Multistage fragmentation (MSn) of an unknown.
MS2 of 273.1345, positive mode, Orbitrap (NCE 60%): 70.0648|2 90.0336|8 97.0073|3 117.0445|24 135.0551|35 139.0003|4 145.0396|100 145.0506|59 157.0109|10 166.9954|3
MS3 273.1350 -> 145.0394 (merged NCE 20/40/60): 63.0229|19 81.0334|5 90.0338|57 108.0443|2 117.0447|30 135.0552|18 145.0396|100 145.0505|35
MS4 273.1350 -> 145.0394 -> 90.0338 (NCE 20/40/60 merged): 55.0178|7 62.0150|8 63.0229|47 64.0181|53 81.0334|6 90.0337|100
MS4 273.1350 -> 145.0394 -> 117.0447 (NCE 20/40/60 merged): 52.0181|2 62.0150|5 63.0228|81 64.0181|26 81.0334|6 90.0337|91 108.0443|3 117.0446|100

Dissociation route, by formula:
C14H17N4O2+ -(C6H12N2O)-> C8H5N2O+ -(C2HNO)-> C6H4N+
C14H17N4O2+ -(C6H12N2O)-> C8H5N2O+ -(CO)-> C7H5N2+
adduct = [M+H]+
formula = C14H16N4O2
smiles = CC(=O)NC1CCN(C(=O)c2ccc3nc[nH]c3c2)C1
